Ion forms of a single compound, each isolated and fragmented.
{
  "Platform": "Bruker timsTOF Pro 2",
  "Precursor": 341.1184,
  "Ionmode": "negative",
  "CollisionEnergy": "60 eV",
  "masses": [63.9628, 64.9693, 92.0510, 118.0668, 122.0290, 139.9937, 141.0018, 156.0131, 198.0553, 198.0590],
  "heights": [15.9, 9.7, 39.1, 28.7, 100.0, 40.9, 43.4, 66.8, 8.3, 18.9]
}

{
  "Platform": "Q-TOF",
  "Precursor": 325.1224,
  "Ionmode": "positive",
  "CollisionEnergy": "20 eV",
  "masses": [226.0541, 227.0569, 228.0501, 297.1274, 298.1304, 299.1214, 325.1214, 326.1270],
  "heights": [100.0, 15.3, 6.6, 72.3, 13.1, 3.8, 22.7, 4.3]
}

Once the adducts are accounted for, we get 342.1257 from 341.1184 as [M-H]-, 342.1257 from 325.1224 as [M+H-H2O]+.
{"formula": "C15H22N2O5S", "fragments": "from the [M+H-H2O]+ precursor, 297.1274 C14H21N2O3S+; 226.0541 C10H12NO3S+", "smiles": "CC(C)NS(=O)(=O)c1ccc(C(=O)NCC(C)(C)C(=O)O)cc1"}
